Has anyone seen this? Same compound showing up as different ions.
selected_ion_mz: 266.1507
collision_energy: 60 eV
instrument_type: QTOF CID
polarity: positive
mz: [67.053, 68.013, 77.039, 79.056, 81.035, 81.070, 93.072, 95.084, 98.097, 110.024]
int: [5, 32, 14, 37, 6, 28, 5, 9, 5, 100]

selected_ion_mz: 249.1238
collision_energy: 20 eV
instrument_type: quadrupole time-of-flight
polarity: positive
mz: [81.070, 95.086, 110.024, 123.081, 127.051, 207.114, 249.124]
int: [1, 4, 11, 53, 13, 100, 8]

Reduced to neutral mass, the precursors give 265.1434 from 266.1507 as [M+H]+; 265.1431 from 249.1238 as [M+H-NH3]+.
1. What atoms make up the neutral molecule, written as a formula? C13H19N3O3
2. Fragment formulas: from the [M+H]+ precursor, 110.024 C5H4NO2+; 81.070 C6H9+; 79.056 C6H7+; 77.039 C6H5+; 68.013 C3H2NO+
3. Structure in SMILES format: Cc1ocnc1C(=O)NC1(CC(N)=O)CCCCC1
